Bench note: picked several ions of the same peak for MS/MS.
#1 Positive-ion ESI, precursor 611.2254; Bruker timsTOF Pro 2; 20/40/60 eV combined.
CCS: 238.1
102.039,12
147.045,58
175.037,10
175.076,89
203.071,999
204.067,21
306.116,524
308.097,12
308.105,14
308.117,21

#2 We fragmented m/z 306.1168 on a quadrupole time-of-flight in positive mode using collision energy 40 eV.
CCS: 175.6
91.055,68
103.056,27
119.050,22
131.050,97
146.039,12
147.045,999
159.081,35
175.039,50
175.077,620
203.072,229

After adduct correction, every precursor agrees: 305.1091 from 611.2254 as [2M+H]+, 305.1095 from 306.1168 as [M+H]+.
formula	C16H19NO3S
fragments	from the [M+H]+ precursor, 203.072 C12H11O3+, 175.077 C11H11O2+, 147.045 C9H7O2+, 131.050 C9H7O+, 91.055 C7H7+
smiles	c1cc2c(cc1OCC)C=C(C(=O)N1CCSCC1)CO2
